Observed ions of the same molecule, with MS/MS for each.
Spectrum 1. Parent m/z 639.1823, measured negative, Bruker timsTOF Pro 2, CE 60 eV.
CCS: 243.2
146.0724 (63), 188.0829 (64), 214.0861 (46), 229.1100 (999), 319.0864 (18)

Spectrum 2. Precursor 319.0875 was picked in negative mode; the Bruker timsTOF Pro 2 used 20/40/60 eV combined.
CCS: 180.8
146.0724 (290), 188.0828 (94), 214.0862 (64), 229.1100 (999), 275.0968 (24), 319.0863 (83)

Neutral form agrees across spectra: 320.0948 from 639.1823 as [2M-H]-; 320.0948 from 319.0875 as [M-H]-.
{"formula": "C14H16N4O3S", "fragments": "from the [M-H]- precursor, 229.1100 C12H13N4O-, 146.0724 C8H8N3-", "smiles": "Cc1nn(C)c2ncc(C(=O)NC3(C(=O)O)CCSC3)cc12"}
